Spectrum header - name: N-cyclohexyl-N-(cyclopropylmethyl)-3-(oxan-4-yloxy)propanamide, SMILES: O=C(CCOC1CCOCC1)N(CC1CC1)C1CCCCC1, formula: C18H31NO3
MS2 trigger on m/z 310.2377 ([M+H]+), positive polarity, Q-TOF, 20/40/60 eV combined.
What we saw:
(72.081 2),
(102.056 5),
(126.092 9),
(144.103 14),
(154.124 5),
(154.160 10),
(156.103 9),
(172.135 9),
(184.134 7),
(208.171 22),
(226.181 33),
(228.161 12),
(238.181 39),
(256.192 14),
(310.238 100)
Ion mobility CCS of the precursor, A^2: 183.2
